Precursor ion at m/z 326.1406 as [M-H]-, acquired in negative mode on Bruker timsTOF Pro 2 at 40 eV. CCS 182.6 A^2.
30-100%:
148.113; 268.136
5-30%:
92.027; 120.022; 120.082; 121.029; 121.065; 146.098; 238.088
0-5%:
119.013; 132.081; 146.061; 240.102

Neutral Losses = C4H8O2 (C4H8O2) to 238.088
Formula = C19H21NO4
Smiles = c1c(C)cc(C)cc1N(CC)C(=O)c1ccc(OCC(=O)O)cc1
Name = 2-{4-[(3,5-dimethylphenyl)(ethyl)carbamoyl]phenoxy}acetic acid
